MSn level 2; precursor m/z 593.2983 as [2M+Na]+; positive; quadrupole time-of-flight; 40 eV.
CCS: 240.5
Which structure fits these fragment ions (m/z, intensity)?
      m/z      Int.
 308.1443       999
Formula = C15H21F2NO2
